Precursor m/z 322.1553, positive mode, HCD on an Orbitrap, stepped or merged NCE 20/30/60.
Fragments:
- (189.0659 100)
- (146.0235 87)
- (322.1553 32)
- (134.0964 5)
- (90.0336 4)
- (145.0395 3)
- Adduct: [M+H]+
- Formula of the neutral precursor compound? C19H19N3O2
- What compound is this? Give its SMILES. O=c1[nH]c2ccccc2c(=O)n1CCN1CCc2ccccc2C1
